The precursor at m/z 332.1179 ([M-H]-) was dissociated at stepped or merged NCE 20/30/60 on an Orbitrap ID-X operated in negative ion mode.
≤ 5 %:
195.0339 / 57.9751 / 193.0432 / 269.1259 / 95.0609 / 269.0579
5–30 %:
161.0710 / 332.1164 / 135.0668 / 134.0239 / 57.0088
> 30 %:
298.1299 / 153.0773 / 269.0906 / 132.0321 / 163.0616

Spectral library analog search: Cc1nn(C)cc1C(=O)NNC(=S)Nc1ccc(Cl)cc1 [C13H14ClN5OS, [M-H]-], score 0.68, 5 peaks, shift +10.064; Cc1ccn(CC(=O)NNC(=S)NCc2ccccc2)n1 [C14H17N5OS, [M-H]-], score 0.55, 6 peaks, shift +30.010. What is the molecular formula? C15H19N5O2S. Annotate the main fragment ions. 153.0773 C6H9N4O-, 135.0668 C6H7N4-, 57.0088 CHN2O-. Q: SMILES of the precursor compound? c1cc(OCC)ccc1NC(=S)NNC(=O)c1cc(C)n(C)n1.
